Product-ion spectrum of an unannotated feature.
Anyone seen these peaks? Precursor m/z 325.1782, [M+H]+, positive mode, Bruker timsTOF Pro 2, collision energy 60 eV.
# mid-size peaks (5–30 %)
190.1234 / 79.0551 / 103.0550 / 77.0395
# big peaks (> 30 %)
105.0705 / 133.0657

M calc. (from [M+H]+): 325.1782 - 1.0073 = 324.1709 Da
The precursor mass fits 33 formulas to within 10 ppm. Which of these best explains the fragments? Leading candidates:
C14H21FN6O2 -0.2 ppm, 100%
C15H25N4O2P -1.8 ppm, 100%
C16H25ClN4O -2.4 ppm, 100%
C17H20N6O +3.3 ppm, 100%
C16H24N2O5 +7.4 ppm, 100%
Fragment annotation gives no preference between C17H20N6O and C16H24N2O5; C17H20N6O is the formula (+3.3 ppm, RDBE 11).
Which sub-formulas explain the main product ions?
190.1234 C12H16NO+, loss of C5H5N5
133.0657 C9H9O+, loss of C8H12N6
105.0705 C8H9+, loss of C9H12N6O
103.0550 C8H7+, loss of C9H14N6O
77.0395 C6H5+, loss of C11H16N6O; phenyl
Rough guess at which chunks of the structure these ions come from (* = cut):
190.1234 *CCN(C)C(=O)c1ccc(C)c(C)c1
133.0657 *C(=O)c1ccc(C)c(C)c1
105.0705 *c1ccc(C)c(C)c1
103.0550 *c1ccc(C)c(C)c1
With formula C17H20N6O, the structure that explains the spectrum is Cc1ccc(C(=O)N(C)CCn2cnc3c(N)ncnc32)cc1C.
